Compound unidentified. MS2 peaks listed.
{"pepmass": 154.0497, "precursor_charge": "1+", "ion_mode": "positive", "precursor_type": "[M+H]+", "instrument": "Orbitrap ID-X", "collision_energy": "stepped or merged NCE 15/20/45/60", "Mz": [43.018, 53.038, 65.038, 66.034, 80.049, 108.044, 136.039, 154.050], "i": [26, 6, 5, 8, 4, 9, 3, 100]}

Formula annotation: C7H7NO3
2D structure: Cc1cc(C(=O)O)cc(=O)[nH]1
